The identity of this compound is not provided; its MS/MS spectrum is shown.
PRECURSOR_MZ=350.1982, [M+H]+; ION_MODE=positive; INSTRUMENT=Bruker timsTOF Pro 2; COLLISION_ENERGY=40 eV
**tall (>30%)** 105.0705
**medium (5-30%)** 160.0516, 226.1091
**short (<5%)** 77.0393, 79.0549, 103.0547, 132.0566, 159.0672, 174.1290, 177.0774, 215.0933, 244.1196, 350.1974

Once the [M+H]+ adduct is accounted for, M = 350.1982 - 1.0073 = 349.1909 Da.
Elemental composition C20H23N5O (+1.9 ppm, RDBE 12), picked from 29 formulas within 10 ppm.
Explained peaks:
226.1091 C12H12N5+, loss of C8H12O
160.0516 C8H6N3O+, loss of C12H18N2
105.0705 C8H9+, loss of C12H15N5O
79.0549 C6H7+, loss of C14H17N5O
77.0393 C6H5+, loss of C14H19N5O; phenyl
The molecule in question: 3-methyl-N-{1-[(3-methylphenyl)methyl]pyrrolidin-3-yl}-3H-imidazo[4,5-b]pyridine-7-carboxamide (C20H23N5O), SMILES Cc1cccc(CN2CCC(NC(=O)c3ccnc4c3ncn4C)C2)c1.
